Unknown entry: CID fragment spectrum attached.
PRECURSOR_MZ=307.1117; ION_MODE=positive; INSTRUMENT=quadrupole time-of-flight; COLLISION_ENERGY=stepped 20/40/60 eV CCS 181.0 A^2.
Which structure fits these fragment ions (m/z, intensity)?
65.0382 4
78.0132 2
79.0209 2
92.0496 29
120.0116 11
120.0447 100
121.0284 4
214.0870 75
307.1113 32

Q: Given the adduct [M+H]+, what is the neutral mass? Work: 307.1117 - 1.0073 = 306.1044 Da.
Mass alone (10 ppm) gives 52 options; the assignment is C15H18N2O3S, error +2.0 ppm, RDBE 8.
Taking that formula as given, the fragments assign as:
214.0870 C13H12NO2+, loss of C2H7NOS
120.0447 C7H6NO+, loss of C8H13NO2S
120.0116 C3H6NO2S+, loss of C12H13NO
92.0496 C6H6N+, loss of C9H13NO3S
65.0382 C5H5+, loss of C10H14N2O3S
The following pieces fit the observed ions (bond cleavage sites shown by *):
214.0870 *C(=O)c1ccc(NC(=O)CCCC#C)cc1
120.0116 *C(=O)N=S(C)(C)=O
92.0496 *Nc1ccc(*)cc1
65.0382 *CCCC#C
The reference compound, C#CCCCC(=O)Nc1ccc(C(=O)N=S(C)(C)=O)cc1, has the formula C15H18N2O3S.
